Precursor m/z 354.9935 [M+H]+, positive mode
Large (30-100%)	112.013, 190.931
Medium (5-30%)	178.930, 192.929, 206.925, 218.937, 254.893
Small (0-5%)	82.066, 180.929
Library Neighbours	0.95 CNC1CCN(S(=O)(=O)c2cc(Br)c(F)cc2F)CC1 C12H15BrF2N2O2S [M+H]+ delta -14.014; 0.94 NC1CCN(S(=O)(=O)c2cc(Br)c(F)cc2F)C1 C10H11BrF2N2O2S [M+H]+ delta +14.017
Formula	C11H13BrF2N2O2S
Fragments	254.893 C6H2BrF2O2S+, 190.931 C6H2BrF2+, 112.013 C6H2F2+
Smiles	NC1CCN(S(=O)(=O)c2cc(Br)c(F)cc2F)CC1
Instrument	Bruker timsTOF Pro 2
Collision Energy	60 eV
Ccs	169.9
